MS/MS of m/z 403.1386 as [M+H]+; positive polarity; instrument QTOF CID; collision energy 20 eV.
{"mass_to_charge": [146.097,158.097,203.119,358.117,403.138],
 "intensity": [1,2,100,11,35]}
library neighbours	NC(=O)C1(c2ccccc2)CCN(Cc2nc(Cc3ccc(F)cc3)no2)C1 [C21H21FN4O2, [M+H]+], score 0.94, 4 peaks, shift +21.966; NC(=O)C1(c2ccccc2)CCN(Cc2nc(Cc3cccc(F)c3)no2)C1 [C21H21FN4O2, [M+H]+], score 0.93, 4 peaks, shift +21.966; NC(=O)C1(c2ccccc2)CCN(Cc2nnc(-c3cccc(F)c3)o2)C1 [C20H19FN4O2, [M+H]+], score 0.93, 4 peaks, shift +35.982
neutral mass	402.1304
candidate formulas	C15H23FN6O2S2 (+1.3 ppm), C20H17F3N4O2 (+2.4 ppm), C11H24Cl2F4N6O (-2.9 ppm), C15H32ClN2O2PS2 (-4.5 ppm), C13H22F3N4O5P (+8.3 ppm); 170 CHNOPSFCl formulas within 10 ppm
formula	C20H17F3N4O2
fragments	358.117 C19H15F3N3O+
smiles	NC(=O)C1(c2ccccc2)CCN(Cc2nc(-c3cc(F)c(F)c(F)c3)no2)C1
